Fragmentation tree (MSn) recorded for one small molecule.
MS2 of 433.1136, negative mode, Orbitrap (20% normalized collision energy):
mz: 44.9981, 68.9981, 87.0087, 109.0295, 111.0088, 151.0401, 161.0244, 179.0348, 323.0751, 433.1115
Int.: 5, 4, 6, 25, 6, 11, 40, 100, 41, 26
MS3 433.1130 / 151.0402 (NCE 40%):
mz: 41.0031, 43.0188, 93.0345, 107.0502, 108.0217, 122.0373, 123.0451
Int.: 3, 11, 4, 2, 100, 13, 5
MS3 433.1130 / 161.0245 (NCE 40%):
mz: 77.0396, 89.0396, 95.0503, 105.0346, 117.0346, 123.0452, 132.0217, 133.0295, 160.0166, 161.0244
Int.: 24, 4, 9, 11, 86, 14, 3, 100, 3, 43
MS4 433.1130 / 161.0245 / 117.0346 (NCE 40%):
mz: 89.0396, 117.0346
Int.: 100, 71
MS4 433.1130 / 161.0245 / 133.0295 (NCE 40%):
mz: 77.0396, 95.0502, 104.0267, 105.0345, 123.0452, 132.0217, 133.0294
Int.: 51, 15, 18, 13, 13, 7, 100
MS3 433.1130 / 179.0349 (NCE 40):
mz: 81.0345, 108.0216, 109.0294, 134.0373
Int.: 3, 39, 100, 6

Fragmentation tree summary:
C21H21O10-, minus C13H14O7 gives C8H7O3-
C21H21O10-, minus C12H16O7 gives C9H5O3-, minus CO2 gives C8H5O-
C21H21O10-, minus C12H16O7 gives C9H5O3-, minus CO gives C8H5O2-
C21H21O10-, minus C12H14O6 gives C9H7O4-
adduct	[M-H]-
formula	C21H22O10
name	Robustaside D
smiles	C1(O)C(Oc2ccc(O)cc2)OC(COC(=O)C=CC2(O)C=CC(=O)C=C2)C(O)C1O
reported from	Grevillea robusta
